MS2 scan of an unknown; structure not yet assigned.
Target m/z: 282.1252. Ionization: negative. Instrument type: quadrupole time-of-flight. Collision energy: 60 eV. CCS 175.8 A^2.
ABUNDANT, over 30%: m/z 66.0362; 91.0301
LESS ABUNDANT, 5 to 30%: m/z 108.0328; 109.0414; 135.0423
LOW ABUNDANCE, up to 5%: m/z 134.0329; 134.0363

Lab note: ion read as [M-H]-, so M = 282.1252 + 1.0073 = 283.1325 Da.
Elemental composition C16H17N3O2 (+1.4 ppm, RDBE 10), picked from 21 formulas within 10 ppm.
Top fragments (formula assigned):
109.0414 C5H5N2O-, loss of C11H11NO
108.0328 C5H4N2O-, loss of C11H12NO
91.0301 C5H3N2-, loss of C11H13NO2
66.0362 C4H4N-, loss of C12H12N2O2
Each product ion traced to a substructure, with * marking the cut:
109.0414 *c1c[nH]c(C(N)=O)c1
108.0328 *c1c[nH]c(C(N)=O)c1
66.0362 *c1c[nH]c(*)c1
Best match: NC(=O)c1cc(C(=O)NC2CCCc3ccccc32)c[nH]1 [C16H17N3O2]
